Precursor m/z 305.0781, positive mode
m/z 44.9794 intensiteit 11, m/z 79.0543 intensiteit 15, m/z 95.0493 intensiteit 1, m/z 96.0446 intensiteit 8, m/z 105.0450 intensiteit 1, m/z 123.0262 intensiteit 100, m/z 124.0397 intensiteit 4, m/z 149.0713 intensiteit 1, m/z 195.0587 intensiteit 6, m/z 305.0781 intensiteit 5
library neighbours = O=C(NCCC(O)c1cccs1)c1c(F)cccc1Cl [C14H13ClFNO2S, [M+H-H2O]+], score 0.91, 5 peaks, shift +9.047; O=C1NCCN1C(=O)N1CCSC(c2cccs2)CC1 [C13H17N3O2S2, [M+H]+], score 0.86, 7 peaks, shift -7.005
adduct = [M+H]+
formula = C15H16N2OS2
fragments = 195.0587 C9H11N2OS+; 123.0262 C7H7S+; 96.0446 C5H6NO+; 44.9794 CHS+
smiles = O=C(c1ccccn1)N1CCSC(c2cccs2)CC1
instrument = Orbitrap ID-X
collision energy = merged NCE 15/20/60
